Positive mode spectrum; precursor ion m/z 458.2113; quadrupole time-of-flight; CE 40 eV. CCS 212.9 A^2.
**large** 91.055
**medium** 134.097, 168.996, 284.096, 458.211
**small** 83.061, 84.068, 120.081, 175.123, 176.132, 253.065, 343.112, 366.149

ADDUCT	[M+H]+
NEUTRAL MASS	457.2035
PRECURSOR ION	C24H32N3O4S+
FRAGMENTS	284.096 C13H18NO4S+; 134.097 C9H12N+; 91.055 C7H7+
DIAGNOSTIC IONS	91.055 = benzyl/tropylium
FORMULA	C24H31N3O4S
RDBE	11
GROUPS	amide, tertiary amine, sulfonamide, benzene ring, piperazine, morpholine
SMILES	C(=O)(c1cccc(S(=O)(=O)N2CCN(Cc3ccccc3)CC2)c1)N1CC(C)OC(C)C1
NAME	4-{3-[(4-benzylpiperazin-1-yl)sulfonyl]benzoyl}-2,6-dimethylmorpholine
